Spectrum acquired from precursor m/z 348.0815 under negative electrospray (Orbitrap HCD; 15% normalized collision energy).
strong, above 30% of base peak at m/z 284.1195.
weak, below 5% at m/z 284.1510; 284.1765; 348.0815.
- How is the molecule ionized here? [M-H]-
- Identify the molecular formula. C16H16FN3O3S
- Exercise: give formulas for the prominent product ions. 284.1195 C16H15FN3O-
- Substructures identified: amide, aniline nitrogen, sulfonamide, benzene ring, aryl fluoride
- Inferred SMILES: N1(C)c2cc(NC(=O)c3cccc(F)c3)c(C)cc2N(C)S1(=O)=O
